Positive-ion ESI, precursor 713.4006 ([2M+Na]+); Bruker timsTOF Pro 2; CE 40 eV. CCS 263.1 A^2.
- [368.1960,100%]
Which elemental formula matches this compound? C19H27N3O3
Elemental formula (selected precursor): C38H54N6NaO6+
double_bond_equivalents: 8
